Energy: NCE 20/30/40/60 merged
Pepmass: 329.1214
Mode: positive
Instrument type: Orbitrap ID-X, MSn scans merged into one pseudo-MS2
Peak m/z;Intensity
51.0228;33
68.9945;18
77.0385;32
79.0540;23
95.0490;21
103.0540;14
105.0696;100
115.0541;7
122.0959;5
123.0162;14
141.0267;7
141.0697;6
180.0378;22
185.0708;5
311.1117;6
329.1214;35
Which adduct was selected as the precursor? [M+H]+. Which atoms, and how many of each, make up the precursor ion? C14H16F3N4O2+. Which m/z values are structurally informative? 77.0385 = phenyl. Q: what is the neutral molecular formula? C14H15F3N4O2. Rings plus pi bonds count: 8. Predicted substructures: amide, benzene ring, trifluoromethyl. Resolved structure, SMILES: c1cccc(CCNC(=O)Cn2nc(C(F)(F)F)n(C)c2=O)c1.
